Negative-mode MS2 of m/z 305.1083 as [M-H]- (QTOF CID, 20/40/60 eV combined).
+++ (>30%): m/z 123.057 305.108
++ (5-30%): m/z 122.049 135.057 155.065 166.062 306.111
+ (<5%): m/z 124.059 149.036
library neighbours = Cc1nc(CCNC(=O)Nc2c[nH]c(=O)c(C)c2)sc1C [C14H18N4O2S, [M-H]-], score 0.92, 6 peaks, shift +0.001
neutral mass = 306.1150
formula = C14H18N4O2S
smiles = Cc1cnc(C(C)CNC(=O)Nc2c[nH]c(=O)c(C)c2)s1
